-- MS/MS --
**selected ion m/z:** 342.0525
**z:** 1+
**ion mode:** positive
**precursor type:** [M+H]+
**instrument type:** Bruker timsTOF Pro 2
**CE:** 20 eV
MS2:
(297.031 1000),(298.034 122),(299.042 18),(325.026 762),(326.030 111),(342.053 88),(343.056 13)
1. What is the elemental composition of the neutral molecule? C14H10F3N3O2S
2. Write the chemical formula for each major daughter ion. 325.026 C14H8F3N2O2S+; 297.031 C13H8F3N2OS+
3. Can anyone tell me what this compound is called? 2-{[3-cyano-6-(5-methylfuran-2-yl)-4-(trifluoromethyl)pyridin-2-yl]sulfanyl}acetamide
4. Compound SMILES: Cc1ccc(-c2cc(C(F)(F)F)c(C#N)c(SCC(N)=O)n2)o1
